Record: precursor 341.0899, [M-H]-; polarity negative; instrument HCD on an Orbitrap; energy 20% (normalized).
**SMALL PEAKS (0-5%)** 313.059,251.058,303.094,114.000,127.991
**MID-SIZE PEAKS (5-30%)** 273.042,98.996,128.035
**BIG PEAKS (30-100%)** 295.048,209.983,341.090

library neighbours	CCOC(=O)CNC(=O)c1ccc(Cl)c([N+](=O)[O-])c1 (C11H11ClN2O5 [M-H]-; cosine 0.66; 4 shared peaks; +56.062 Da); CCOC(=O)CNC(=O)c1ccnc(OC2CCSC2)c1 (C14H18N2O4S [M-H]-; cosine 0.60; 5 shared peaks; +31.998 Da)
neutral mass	342.0982
formula	C15H19ClN2O5
precursor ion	C15H18ClN2O5-
fragments	295.048 C13H12ClN2O4-, 209.983 C8H3ClN2O3-, 128.035 C5H6NO3-
groups	ester; amide; pyridine; aryl chloride
smiles	CCOC(=O)CNC(=O)c1cnc(OC2CCOCC2)c(Cl)c1
